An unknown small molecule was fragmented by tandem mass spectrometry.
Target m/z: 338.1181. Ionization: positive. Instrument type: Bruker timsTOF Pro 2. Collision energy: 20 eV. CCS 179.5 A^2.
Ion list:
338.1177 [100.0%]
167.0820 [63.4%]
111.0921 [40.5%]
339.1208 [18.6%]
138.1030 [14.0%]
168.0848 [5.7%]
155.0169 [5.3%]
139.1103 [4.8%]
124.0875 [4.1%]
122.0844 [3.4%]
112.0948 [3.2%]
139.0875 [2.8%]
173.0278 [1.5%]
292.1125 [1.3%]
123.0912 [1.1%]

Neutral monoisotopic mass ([M+H]+): 338.1181 - 1.0073 = 337.1108 Da
Note: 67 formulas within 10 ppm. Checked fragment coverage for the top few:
C10H14F3N7O3 -0.6 ppm, 87%
C13H13F2N7O2 +2.8 ppm, 87%
C15H19N3O4S +3.5 ppm, 87%
C11H19N3O9 -3.9 ppm, 87%
Tied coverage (C15H19N3O4S / C11H19N3O9). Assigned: C15H19N3O4S | +3.5 ppm | RDBE 8
Annotated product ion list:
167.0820 C8H11N2O2+, loss of C7H9NO2S
155.0169 C7H7O2S+, loss of C8H13N3O2
138.1030 C7H12N3+, loss of C8H8O4S
124.0875 C6H10N3+, loss of C9H10O4S
122.0844 C7H10N2+, loss of C8H10NO4S
111.0921 C6H11N2+, loss of C9H9NO4S
Assign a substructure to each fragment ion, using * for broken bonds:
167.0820 *C(C(=O)O)c1c(C)nn(C)c1C
155.0169 *S(=O)(=O)c1ccc(C)cc1
138.1030 *NC(*)c1c(C)nn(C)c1C
122.0844 *C(*)c1c(C)nn(C)c1C
The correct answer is 2-(4-methylbenzenesulfonamido)-2-(1,3,5-trimethyl-1H-pyrazol-4-yl)acetic acid, C15H19N3O4S, SMILES Cc1ccc(S(=O)(=O)NC(C(=O)O)c2c(C)nn(C)c2C)cc1.
